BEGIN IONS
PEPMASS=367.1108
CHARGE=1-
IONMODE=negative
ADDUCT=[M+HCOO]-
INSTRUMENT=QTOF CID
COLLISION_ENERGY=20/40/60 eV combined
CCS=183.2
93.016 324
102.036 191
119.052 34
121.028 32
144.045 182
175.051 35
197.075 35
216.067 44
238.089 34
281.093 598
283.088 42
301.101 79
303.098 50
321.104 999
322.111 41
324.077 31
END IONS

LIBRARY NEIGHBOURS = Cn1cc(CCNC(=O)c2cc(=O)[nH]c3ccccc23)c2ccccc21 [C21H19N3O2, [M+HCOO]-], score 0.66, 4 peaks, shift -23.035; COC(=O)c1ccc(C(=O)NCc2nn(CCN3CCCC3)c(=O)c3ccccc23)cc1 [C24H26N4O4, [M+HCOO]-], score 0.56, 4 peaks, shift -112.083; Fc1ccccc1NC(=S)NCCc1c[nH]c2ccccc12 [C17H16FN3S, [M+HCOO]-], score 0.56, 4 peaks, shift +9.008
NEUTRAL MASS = 322.1129
FORMULA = C16H16F2N2O3
RDBE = 9
GROUPS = amide; alcohol; benzene ring
SMILES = O=C(CCc1ncc(-c2ccccc2)o1)N1CC(O)(C(F)F)C1
